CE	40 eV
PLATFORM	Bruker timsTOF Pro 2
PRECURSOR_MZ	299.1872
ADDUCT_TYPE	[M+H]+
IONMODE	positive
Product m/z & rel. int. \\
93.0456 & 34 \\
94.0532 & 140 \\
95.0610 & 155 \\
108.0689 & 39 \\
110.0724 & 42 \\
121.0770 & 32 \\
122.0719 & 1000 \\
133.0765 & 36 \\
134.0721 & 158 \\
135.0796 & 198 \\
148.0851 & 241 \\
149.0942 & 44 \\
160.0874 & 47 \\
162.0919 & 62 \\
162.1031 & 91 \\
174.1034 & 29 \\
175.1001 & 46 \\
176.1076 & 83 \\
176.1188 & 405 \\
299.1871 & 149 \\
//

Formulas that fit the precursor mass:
C17H22N4O (+1.9 ppm), C17H30S2 (+3.5 ppm), C11H24F2N4O3 (-5.8 ppm); 18 CHNOPSFCl formulas within 10 ppm
Top-ranked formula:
C17H22N4O
Annotated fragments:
176.1188 C10H14N3+; 135.0796 C9H11O+; 134.0721 C7H8N3+; 122.0719 C6H8N3+; 95.0610 C5H7N2+
Inferred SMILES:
COc1cccc(NC2CCN(c3ccnc(C)n3)CC2)c1
